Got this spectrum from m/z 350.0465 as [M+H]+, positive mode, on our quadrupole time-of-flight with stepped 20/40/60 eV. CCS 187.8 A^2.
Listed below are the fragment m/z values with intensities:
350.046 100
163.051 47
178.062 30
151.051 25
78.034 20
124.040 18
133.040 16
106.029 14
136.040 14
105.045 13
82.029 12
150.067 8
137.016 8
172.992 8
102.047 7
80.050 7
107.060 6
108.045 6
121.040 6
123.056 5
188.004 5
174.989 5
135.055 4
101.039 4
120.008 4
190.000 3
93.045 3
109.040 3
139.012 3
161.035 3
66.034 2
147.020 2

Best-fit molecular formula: C16H13Cl2N3O2
Report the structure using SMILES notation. c1cc(Cl)c(Cl)cc1C(C)NC(=O)c1cnc2onc(C)c2c1
